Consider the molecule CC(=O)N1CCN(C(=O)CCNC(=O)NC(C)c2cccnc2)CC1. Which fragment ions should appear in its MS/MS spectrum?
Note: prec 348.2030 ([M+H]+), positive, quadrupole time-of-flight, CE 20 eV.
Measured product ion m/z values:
Major [over 30%]: [348.203, 200.140]
Moderate [5 to 30%]: [226.119, 220.109, 183.113, 123.092]
Collision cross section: 174.9
